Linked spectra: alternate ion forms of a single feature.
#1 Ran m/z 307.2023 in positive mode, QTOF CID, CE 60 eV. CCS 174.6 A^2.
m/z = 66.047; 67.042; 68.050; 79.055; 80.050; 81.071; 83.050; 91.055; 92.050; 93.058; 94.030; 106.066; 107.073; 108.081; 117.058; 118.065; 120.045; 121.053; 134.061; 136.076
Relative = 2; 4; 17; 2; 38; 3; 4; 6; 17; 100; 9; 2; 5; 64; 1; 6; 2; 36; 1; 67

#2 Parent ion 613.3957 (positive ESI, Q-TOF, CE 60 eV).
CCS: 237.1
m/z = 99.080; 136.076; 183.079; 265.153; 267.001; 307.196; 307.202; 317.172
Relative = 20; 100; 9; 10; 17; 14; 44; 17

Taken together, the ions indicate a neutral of 306.1950 from 307.2023 as [M+H]+, 306.1942 from 613.3957 as [2M+H]+.
- Formula: C17H26N2O3
- Can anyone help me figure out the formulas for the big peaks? from the [2M+H]+ precursor, 307.202 C17H27N2O3+; 265.153 C14H21N2O3+; 136.076 C8H10NO+; 99.080 C6H11O+
- Which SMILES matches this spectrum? CCC1CN(C(=O)c2cc[nH]c2C(C)C)CC2(CCOC2)O1
- What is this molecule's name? 7-ethyl-9-[2-(propan-2-yl)-1H-pyrrole-3-carbonyl]-2,6-dioxa-9-azaspiro[4.5]decane
